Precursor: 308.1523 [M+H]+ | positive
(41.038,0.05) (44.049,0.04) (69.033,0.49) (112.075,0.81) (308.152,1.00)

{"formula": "C16H22ClN3O", "smiles": "c1cc(Cl)ccc1N1CCN(CCNC(=O)C2CC2)CC1", "name": "N-(2-(4-(4-chlorophenyl)piperazin-1-yl)ethyl)cyclopropanecarboxamide", "instrument": "Orbitrap ID-X, MSn scans merged into one pseudo-MS2", "collision_energy": "NCE 15/20/30/40/60 merged"}
